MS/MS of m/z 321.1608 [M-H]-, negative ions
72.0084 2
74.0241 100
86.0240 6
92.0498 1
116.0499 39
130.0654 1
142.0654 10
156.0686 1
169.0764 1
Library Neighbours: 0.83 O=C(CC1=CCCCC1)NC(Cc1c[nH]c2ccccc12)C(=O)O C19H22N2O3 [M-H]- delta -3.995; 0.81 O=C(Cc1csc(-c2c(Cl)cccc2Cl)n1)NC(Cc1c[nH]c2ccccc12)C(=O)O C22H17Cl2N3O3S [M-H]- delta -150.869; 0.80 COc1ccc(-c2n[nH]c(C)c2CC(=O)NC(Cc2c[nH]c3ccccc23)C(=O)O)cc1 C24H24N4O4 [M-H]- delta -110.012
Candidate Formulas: C20H22N2O2 (-0.2 ppm), C13H22N8S (-2.3 ppm), C17H23FN2O3 (-3.7 ppm), C13H19FN8O (+4.6 ppm); 14 CHNOPSFCl formulas within 5 ppm
Formula: C20H22N2O2
Diagnostic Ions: 74.0241 = glycinate
Groups: carboxylic acid; secondary amine; benzene ring; indole
Smiles: CC(CNC(Cc1c[nH]c2ccccc12)C(=O)O)c1ccccc1
Name: N-(2-phenylpropyl)tryptophan
Instrument: Orbitrap ID-X
Collision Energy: NCE 60%
